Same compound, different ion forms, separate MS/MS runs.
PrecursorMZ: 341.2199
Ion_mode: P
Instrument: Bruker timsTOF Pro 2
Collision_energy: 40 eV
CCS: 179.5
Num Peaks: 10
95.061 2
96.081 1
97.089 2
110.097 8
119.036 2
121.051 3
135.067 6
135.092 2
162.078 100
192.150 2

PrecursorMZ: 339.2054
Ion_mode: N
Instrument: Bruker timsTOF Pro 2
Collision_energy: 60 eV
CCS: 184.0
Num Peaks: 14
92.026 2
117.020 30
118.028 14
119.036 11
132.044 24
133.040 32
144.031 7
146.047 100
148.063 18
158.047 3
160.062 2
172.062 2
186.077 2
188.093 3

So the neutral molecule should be 340.2126 from 341.2199 as [M+H]+, 340.2127 from 339.2054 as [M-H]-.
Question: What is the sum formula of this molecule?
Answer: C17H24N8
Question: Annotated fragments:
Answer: from the [M-H]- precursor, 148.063 C6H6N5-; 146.047 C6H4N5-; 133.040 C5H3N5-; 132.044 C6H4N4-; 117.020 C5HN4-
Question: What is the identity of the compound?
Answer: N-methyl-N-{[(2R,3S)-1-methyl-2-(1-methyl-1H-pyrazol-5-yl)piperidin-3-yl]methyl}-7H-purin-6-amine
Question: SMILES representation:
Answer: n1cnc2nc[nH]c2c1N(C)CC1CCCN(C)C1c1ccnn1C
